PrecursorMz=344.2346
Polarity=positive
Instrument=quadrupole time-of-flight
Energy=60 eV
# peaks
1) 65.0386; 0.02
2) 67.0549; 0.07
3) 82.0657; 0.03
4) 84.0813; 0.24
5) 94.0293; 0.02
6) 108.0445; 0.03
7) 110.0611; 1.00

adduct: [M+H]+
formula: C20H29N3O2
smiles: Cc1cnccc1OC1CCN(C(=O)NC2CC23CCCCC3)CC1
name: 4-[(3-methylpyridin-4-yl)oxy]-N-{spiro[2.5]octan-1-yl}piperidine-1-carboxamide
